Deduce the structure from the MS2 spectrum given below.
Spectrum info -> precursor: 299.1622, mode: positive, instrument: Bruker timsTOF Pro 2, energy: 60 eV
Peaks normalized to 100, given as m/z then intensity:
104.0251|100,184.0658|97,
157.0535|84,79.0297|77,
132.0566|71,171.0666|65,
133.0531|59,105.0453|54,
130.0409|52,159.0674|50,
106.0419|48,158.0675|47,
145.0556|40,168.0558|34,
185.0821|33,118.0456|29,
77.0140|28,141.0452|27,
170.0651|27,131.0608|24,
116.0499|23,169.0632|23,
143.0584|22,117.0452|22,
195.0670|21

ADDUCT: [M+H]+
FORMULA: C15H18N6O
SMILES: CC(C)c1nc(C2CCCN(c3nccnc3C#N)C2)no1
